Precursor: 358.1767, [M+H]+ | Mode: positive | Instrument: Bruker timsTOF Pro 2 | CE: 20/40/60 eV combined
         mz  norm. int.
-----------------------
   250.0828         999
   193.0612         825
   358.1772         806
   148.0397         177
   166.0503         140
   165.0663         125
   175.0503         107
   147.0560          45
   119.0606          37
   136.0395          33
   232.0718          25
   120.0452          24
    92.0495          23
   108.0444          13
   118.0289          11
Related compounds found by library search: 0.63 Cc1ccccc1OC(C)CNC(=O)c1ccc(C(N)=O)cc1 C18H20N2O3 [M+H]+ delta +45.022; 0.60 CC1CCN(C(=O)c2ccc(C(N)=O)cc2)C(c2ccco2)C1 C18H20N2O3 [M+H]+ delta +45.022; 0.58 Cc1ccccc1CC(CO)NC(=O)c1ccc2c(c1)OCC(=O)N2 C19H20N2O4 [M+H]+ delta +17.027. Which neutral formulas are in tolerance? C19H23N3O4 (+1.6 ppm), C14H29FNO6P (-6.2 ppm), C19H24ClN5 (-7.3 ppm); 55 CHNOPSFCl formulas within 10 ppm. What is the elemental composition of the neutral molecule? C19H23N3O4. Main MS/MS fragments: 250.0828 C11H12N3O4+; 175.0503 C9H7N2O2+. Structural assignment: Cc1c(C(=O)OCC2CC=CCC2C)cnc2c1c(=O)n(C)c(=O)n2C.
